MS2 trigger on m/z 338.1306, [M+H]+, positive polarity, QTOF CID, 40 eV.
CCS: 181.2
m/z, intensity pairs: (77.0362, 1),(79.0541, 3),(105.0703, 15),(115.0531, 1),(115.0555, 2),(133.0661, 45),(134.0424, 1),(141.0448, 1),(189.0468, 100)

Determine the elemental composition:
C19H16FN3O2
Compound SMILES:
O=C(NC1c2ccccc2CC1O)c1ccn(-c2ccc(F)cc2)n1
